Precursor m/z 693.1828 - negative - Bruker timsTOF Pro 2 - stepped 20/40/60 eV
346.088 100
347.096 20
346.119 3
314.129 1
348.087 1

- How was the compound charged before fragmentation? [2M-H]-
- Formula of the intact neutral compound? C17H13N7S
- Which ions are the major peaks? 346.088 C17H12N7S-
